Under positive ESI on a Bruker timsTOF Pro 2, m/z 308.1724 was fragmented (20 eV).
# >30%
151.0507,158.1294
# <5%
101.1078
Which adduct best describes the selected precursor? [M+H]+
Neutral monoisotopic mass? 307.1644
Elemental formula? C14H21N5O3
What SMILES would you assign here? N(C(=O)NCC(=O)N1CCN(C)CC1)c1ccnc(OC)c1
